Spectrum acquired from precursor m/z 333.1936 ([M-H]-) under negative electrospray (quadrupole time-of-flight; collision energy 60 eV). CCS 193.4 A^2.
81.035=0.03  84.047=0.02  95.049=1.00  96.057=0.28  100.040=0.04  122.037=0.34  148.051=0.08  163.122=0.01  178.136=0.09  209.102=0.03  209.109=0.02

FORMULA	C17H26N4O3
SMILES	C(=O)(Nc1cc(C)n(C2CCCCC2)n1)C1CC(O)CN1C(C)=O
